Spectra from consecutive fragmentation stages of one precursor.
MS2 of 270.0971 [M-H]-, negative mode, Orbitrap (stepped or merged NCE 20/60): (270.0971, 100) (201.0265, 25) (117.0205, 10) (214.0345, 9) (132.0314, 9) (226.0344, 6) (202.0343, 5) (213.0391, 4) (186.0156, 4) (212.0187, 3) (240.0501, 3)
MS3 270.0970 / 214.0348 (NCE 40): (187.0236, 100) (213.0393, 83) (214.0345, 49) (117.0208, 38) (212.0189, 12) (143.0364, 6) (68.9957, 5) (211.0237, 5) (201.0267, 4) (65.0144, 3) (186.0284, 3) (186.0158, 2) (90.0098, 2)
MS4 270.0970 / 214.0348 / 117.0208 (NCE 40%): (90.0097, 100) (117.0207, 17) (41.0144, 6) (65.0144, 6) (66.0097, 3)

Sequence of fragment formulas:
C11H11F3N5-, minus C4H8 gives C7H3F3N5-, minus C2H2F3N gives C5HN4-
Q: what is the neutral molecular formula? C11H12F3N5. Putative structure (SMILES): FC(F)(F)c1nc(N2CCCCC2)c2[nH]cnc2n1.
